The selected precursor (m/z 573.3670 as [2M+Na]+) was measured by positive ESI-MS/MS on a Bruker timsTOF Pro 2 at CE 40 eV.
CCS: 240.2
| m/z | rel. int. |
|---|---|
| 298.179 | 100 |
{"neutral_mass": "275.1885", "formula": "C17H25NO2", "fragments": "298.179 C17H25NNaO2+"}
